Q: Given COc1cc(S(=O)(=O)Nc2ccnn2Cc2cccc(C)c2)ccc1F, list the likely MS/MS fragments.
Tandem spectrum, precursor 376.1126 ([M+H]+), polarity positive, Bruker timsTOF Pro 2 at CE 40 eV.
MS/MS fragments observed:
strong (>30%): 105.070
medium (5-30%): 77.039 79.054
weak (<5%): 103.055
